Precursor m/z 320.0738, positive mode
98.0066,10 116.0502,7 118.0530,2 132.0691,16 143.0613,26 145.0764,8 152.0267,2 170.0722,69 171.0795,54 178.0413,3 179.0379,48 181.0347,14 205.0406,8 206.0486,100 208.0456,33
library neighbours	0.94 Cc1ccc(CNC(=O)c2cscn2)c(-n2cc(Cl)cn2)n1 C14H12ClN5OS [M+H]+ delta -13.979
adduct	[M+H]+
formula	C14H14ClN5S
fragments	206.0486 C10H9ClN3+; 171.0795 C10H9N3+; 132.0691 C8H8N2+
rdbe	10
groups	secondary amine; pyridine; pyrazole; thiazole; aryl chloride
smiles	Cc1ccc(CNCc2cncs2)c(-n2cc(Cl)cn2)n1
name	{[2-(4-chloro-1H-pyrazol-1-yl)-6-methylpyridin-3-yl]methyl}[(1,3-thiazol-5-yl)methyl]amine
instrument	Bruker timsTOF Pro 2
collision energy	40 eV
ccs	174.6
